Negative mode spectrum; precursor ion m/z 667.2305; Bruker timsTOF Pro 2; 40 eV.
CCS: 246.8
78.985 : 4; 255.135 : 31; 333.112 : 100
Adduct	[2M-H]-
Neutral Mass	334.1199
Formula	C13H22N2O6S
Precursor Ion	C26H43N4O12S2-
Smiles	O1CCN(C(=O)CC2CC2)CC1CN(CC(=O)O)S(C)(=O)=O
Name	2-(N-{[4-(2-cyclopropylacetyl)morpholin-2-yl]methyl}methanesulfonamido)acetic acid
